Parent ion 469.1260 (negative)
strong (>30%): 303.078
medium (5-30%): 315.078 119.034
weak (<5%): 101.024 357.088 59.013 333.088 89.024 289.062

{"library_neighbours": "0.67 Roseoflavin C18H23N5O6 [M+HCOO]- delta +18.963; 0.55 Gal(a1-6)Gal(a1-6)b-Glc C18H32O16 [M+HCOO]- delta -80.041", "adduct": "[M+HCOO]-", "neutral_mass": "424.1289", "candidate_formulas": "C21H25ClO7 (-2.6 ppm), C17H21ClF4N4O2 (-2.6 ppm), C14H24F4N2O6S (-3.1 ppm), C17H26ClF5O2S (+3.7 ppm), C17H26FO9P (-4.8 ppm); 123 CHNOPSFCl formulas within 5 ppm", "formula": "C21H25ClO7", "groups": "alcohol; benzene ring; aryl chloride", "smiles": "CCOc1ccc(Cc2cc(C3(O)OC(CO)C(O)C(O)C3O)ccc2Cl)cc1", "name": "Dapagliflozin impurity", "instrument": "Orbitrap ID-X", "collision_energy": "NCE 20"}
